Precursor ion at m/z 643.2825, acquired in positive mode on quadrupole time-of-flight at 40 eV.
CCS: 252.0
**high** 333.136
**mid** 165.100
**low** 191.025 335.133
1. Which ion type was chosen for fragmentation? [2M+Na]+
2. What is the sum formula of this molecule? C14H22N4O2S
3. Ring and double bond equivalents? 6
4. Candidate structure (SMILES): CCc1cnc(CNC(=O)N2CC3OCCN(C)C3C2)s1
